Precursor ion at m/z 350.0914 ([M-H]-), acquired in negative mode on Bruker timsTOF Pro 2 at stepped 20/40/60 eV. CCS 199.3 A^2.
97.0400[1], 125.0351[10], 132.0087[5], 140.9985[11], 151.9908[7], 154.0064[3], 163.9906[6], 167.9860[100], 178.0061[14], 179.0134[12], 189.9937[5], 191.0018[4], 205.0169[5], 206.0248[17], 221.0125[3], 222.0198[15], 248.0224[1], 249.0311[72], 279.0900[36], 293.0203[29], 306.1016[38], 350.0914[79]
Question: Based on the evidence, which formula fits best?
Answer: C16H18ClN3O4
Question: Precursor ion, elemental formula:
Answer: C16H17ClN3O4-
Question: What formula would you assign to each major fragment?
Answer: 306.1016 C15H17ClN3O2-; 293.0203 C12H8ClN3O4-; 167.9860 C7H3ClNO2-
Question: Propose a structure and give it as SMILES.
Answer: CC(C)COc1ccc(NC(=O)c2cc(C(=O)O)nn2C)cc1Cl
